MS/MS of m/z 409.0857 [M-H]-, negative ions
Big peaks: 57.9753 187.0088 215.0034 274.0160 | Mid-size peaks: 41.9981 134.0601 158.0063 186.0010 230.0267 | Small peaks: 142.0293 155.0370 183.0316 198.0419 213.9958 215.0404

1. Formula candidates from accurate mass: C19H20F2N2O2S2 (-1.1 ppm), C21H18N2O5S (-1.6 ppm), C14H15FN8O4S (+2.1 ppm); 123 CHNOPSFCl formulas within 5 ppm
2. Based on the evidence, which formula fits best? C21H18N2O5S
3. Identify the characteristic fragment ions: 41.9981 = cyanate
4. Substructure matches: carboxylic acid; amide; methoxy; aniline nitrogen; benzene ring; furan
5. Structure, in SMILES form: COc1ccc(-c2ccc(C(=O)O)o2)c(NC(=S)NC(=O)c2ccccc2C)c1
6. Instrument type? Orbitrap ID-X, MSn scans merged into one pseudo-MS2
7. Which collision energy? NCE 15/20/40/60 merged
